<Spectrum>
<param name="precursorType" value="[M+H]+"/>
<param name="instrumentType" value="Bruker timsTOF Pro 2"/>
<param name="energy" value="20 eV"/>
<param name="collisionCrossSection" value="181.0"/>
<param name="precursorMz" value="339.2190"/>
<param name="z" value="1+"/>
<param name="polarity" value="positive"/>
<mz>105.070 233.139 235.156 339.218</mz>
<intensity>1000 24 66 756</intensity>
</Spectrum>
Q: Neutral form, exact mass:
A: 338.2107
Q: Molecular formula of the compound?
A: C20H26N4O
Q: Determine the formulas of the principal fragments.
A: 235.156 C12H19N4O+; 105.070 C8H9+
Q: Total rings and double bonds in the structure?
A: 10
Q: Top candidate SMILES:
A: CCc1ncncc1C(=O)N1CCCN(Cc2ccc(C)cc2)CC1
